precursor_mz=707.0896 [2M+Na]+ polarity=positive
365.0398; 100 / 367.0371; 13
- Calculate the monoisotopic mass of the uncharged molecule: 342.0497
- what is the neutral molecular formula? C17H14N2O2S2
- MS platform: Bruker timsTOF Pro 2
- Energy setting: 20 eV
- Collision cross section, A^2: 248.9
